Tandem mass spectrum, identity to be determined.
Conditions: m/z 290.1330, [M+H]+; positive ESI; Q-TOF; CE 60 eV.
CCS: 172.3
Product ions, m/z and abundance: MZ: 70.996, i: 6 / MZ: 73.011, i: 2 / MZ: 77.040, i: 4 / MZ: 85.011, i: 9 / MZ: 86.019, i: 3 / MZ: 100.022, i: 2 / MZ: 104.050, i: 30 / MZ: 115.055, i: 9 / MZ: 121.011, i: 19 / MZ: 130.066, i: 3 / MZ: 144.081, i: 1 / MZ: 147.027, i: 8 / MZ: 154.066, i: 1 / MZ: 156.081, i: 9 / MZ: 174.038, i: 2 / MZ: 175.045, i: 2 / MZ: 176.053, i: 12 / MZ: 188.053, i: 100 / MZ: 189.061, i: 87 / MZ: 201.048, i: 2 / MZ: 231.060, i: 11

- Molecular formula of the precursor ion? C15H20N3OS+
- Write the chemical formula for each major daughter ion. 231.060 C12H11N2OS+, 189.061 C11H11NS+, 188.053 C11H10NS+, 176.053 C10H10NS+, 77.040 C6H5+
- Interpret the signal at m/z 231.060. C12H11N2OS+
- The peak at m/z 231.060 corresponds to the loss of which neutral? C3H9N
- Formula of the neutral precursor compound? C15H19N3OS
- Functional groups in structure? urea; benzene ring; thiazole
- Structure, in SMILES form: Cc1nc(-c2ccccc2)sc1CNC(=O)NC(C)C
